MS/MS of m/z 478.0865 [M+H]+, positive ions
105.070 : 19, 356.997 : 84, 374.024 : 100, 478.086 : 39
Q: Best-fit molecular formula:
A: C21H21Cl2N5O2S
Q: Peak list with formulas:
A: 374.024 C13H14Cl2N5O2S+, 356.997 C13H11Cl2N4O2S+, 105.070 C8H9+
Q: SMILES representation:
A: CC(NC(=O)CSc1nnc(CC(=O)Nc2ccc(Cl)c(Cl)c2)n1C)c1ccccc1
Q: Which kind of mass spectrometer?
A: Orbitrap ID-X
Q: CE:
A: NCE 20
